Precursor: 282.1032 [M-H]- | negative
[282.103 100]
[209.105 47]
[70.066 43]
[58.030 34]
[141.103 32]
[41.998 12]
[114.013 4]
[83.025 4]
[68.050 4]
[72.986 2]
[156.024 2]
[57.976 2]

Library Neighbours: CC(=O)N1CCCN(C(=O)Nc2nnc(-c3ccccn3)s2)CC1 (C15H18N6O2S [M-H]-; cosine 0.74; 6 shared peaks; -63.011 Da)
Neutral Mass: 283.1103
Candidate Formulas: C11H23ClNO3P (+0.2 ppm), C11H17N5O2S (+0.6 ppm), C19H13N3 (-1.7 ppm), C10H19ClFN3O3 (+2.0 ppm), C8H18FN5O3S (-3.4 ppm); 10 CHNOPSFCl formulas within 5 ppm
Formula: C11H17N5O2S
Precursor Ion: C11H16N5O2S-
Smiles: CC(=O)N1CCCN(C(=O)Nc2nnc(C)s2)CC1
Instrument: Orbitrap ID-X, MSn scans merged into one pseudo-MS2
Collision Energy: merged NCE 20/30/40/60
